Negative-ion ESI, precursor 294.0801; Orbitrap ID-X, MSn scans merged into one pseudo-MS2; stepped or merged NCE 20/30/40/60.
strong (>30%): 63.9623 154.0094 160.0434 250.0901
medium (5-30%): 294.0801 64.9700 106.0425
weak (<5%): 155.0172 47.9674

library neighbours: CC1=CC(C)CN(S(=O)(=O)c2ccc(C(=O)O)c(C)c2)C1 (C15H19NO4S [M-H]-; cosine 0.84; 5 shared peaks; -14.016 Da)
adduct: [M-H]-
neutral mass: 295.0878
formula: C14H17NO4S
smiles: Cc1ccc(S(=O)(=O)N2CC3CCC2C3)cc1C(=O)O
